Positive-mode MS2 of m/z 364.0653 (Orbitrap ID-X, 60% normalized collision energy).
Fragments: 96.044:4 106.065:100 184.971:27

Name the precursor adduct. [M+H]+
Formula: C16H18BrN3O2
Compound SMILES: CCOC(=O)c1nc(N(C)CCc2ccccn2)ccc1Br
